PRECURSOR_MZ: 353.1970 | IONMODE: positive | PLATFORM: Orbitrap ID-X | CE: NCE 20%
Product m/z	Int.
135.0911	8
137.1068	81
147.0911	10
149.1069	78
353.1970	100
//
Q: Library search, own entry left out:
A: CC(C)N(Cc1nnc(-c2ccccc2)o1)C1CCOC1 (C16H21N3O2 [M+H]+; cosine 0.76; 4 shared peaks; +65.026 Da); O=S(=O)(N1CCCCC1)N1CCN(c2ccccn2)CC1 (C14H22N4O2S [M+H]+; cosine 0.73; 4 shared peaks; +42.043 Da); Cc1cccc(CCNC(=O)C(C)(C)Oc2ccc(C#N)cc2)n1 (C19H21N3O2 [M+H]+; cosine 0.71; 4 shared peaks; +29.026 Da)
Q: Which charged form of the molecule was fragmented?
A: [M+H]+
Q: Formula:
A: C20H24N4O2
Q: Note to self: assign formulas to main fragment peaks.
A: 149.1069 C9H13N2+, 147.0911 C9H11N2+, 137.1068 C8H13N2+
Q: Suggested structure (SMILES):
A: n1c2c(c(CNC(=O)c3cccc(C(=O)NC4CC4)c3)n1C)CCCC2
